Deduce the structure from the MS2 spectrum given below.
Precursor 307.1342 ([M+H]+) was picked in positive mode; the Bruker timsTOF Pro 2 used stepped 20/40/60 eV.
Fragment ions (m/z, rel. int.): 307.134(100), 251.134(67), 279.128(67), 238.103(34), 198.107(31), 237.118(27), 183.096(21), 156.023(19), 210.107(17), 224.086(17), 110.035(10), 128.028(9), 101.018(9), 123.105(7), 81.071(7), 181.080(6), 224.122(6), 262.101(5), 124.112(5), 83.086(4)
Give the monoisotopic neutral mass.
306.1263
Assign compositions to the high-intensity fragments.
224.086 C10H14N3OS+, 198.107 C9H16N3S+, 183.096 C9H15N2S+, 156.023 C5H6N3OS+, 110.035 C4H4N3O+
Which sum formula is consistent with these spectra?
C13H18N6OS
Top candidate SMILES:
Cc1n[nH]nc1C(=O)Nc1nnc(CC2CCCCC2)s1
State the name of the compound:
N-[5-(cyclohexylmethyl)-1,3,4-thiadiazol-2-yl]-5-methyl-2H-1,2,3-triazole-4-carboxamide
